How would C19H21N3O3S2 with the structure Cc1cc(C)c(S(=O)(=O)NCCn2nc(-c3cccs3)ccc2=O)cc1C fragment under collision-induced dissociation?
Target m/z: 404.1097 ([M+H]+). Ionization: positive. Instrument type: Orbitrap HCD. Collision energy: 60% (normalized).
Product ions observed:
strong (>30%): 205.0430 204.0590 119.0852 91.0538
medium (5-30%): 147.0915 139.0573 137.0959 117.0695
